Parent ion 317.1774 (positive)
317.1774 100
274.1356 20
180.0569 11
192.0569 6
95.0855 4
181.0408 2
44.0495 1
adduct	[M+H]+
formula	C17H21FN4O
fragments	274.1356 C15H17FN3O+; 192.0569 C9H7FN3O+; 180.0569 C8H7FN3O+; 95.0855 C7H11+
groups	amide, tertiary amine, benzene ring, piperidine, pyrrolidine, imidazole, aryl fluoride
smiles	O=C(c1cc(F)cc2[nH]cnc12)N1CCCC12CCN(C)CC2
instrument	Orbitrap ID-X
collision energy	NCE 20
